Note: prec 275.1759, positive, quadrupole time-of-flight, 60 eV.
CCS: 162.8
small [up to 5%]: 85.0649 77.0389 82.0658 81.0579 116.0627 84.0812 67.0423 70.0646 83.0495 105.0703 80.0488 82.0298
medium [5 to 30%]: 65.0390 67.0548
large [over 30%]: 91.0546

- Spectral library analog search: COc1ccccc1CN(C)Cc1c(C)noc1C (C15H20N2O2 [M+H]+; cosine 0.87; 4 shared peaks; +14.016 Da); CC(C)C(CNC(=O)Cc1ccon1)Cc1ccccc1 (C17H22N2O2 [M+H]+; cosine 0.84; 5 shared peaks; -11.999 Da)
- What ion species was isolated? [M+H]+
- Formula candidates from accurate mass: C16H22N2O2 (+1.8 ppm), C13H23FN2O3 (-2.4 ppm), C9H19FN8O (+7.4 ppm); 8 CHNOPSFCl formulas within 10 ppm
- Based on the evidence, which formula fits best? C16H22N2O2
- Label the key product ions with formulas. 91.0546 C7H7+; 85.0649 C5H9O+; 67.0548 C5H7+; 65.0390 C5H5+
- Which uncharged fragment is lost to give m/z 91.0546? C9H16N2O2
- Proposed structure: CC1CN(C(=O)NC2CCCOC2)C1c1ccccc1
